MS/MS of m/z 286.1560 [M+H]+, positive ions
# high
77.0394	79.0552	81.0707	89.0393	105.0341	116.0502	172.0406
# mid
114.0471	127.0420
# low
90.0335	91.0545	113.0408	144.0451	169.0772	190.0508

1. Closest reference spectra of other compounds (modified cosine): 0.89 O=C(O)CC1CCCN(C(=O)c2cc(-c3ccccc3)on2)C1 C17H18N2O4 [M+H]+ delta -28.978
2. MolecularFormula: C16H19N3O2
3. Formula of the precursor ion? C16H20N3O2+
4. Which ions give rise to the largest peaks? 172.0406 C10H6NO2+, 116.0502 C8H6N+, 105.0341 C7H5O+
5. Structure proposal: NC1CCC(NC(=O)c2cc(-c3ccccc3)on2)CC1
6. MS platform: Bruker timsTOF Pro 2
7. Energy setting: 60 eV
8. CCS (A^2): 175.8
